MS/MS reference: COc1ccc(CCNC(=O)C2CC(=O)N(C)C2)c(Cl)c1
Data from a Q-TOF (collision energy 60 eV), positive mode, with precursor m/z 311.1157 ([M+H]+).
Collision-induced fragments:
169.0419:0.38 C9H10ClO+; 154.0187:0.25 C8H7ClO+; 134.0730:0.85; 133.0653:0.52 C9H9O+; 119.0496:0.43 C8H7O+; 118.0420:0.55; 103.0549:1.00 C8H7+; 98.0603:0.14 C5H8NO+; 91.0545:0.41 C7H7+; 90.0469:0.41 C7H6+; 79.0541:0.13 C6H7+; 77.0388:0.51 C6H5+
Ion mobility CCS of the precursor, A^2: 160.9
